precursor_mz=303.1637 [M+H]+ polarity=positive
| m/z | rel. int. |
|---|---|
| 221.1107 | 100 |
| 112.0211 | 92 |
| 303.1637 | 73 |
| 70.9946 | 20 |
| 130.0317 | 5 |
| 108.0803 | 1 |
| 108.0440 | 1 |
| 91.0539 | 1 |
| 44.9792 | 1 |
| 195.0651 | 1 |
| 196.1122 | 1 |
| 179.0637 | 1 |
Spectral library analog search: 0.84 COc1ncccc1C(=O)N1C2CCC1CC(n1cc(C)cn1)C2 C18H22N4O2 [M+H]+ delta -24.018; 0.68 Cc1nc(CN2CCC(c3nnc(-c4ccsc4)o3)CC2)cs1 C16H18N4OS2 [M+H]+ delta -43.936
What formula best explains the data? C16H22N4S
Note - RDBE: 8
Write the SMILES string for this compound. Cc1cnn(C2CC3CCC(C2)N3Cc2csc(C)n2)c1
Instrument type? Orbitrap ID-X
Which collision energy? merged NCE 20/30/60
